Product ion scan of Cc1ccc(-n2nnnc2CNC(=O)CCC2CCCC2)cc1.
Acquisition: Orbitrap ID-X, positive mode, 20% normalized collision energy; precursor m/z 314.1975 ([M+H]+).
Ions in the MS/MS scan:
79.0540/29 <C6H7+>
107.0853/103 <C8H11+>
125.0958/60 <C8H13O+>
133.0758/85
145.0758/72
161.0820/28 <C8H9N4+>
190.1086/999 <C9H12N5+>
314.1977/72 <C17H24N5O+>
